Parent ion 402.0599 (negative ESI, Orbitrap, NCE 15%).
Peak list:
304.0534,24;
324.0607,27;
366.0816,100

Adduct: [M+Cl]-
Precursor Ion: C18H14ClFN5OS-
Neutral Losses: ClH (hydrogen chloride) to 366.0816
Formula: C18H14FN5OS
Class: Anilides
Smiles: CC1(c2cc(NC(=O)c3ccc(C#N)cn3)ccc2F)C=CSC(N)=N1
Name: Atabecestat
